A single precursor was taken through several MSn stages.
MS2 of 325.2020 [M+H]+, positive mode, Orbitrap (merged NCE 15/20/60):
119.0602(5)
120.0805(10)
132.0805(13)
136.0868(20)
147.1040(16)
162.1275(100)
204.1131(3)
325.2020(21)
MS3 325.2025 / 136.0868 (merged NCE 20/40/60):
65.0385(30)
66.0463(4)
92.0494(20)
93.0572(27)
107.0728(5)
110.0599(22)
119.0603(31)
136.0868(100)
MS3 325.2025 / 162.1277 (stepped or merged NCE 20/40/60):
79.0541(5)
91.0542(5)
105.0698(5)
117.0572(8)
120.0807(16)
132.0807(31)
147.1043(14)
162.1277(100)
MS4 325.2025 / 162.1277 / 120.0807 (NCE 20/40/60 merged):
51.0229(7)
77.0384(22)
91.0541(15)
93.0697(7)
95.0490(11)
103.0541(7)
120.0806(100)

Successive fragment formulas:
C19H25N4O+, minus C12H15NO gives C7H10N3+
C19H25N4O+, minus C8H9N3O gives C11H16N+, minus C3H6 gives C8H10N+
Which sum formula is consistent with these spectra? C19H24N4O. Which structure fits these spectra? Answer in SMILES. CCC(Nc1ccc(C)cc1C)C(=O)NN=Cc1cccc(C)n1.
